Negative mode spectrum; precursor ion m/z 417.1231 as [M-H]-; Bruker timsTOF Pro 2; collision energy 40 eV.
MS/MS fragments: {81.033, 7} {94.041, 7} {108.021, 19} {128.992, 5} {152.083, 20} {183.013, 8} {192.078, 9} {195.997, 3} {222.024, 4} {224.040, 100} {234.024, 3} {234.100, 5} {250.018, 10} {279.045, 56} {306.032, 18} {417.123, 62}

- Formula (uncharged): C19H20ClFN6O2
- Annotated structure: O=C(Cn1nc2n(c1=O)CCCCC2)Nc1ccnn1Cc1ccc(Cl)c(F)c1
